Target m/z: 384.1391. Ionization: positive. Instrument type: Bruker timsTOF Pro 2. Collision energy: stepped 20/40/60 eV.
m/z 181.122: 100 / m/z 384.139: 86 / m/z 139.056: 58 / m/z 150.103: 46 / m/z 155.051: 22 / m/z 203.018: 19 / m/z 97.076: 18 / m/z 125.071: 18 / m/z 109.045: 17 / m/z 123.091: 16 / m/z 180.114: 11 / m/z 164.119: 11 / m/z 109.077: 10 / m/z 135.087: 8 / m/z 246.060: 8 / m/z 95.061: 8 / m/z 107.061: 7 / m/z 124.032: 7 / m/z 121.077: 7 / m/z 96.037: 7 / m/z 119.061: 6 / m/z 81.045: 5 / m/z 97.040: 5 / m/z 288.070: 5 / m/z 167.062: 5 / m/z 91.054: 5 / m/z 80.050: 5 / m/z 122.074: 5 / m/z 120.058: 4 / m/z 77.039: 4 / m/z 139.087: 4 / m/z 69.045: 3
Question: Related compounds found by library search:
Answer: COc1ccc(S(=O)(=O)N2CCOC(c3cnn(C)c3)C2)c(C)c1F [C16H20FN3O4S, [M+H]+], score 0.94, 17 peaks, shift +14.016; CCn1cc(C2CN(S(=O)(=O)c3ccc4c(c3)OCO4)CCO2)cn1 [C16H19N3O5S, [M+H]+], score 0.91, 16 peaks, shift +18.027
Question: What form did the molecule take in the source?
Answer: [M+H]+
Question: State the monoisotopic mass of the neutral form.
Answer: 383.1315
Question: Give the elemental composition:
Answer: C17H22FN3O4S
Question: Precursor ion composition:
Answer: C17H23FN3O4S+
Question: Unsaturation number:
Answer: 8
Question: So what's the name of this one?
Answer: 2-(1-ethyl-1H-pyrazol-4-yl)-4-(3-fluoro-4-methoxy-2-methylbenzenesulfonyl)morpholine
Question: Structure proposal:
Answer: c1(S(=O)(=O)N2CCOC(c3cnn(CC)c3)C2)ccc(OC)c(F)c1C
